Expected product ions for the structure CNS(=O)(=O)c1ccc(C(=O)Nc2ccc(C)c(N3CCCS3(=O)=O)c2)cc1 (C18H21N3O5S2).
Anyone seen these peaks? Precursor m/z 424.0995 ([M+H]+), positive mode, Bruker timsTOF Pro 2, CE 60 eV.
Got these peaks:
strong (>30%): 121.029 134.061 144.081 159.093 198.023 251.082
medium (5-30%): 237.067 263.082
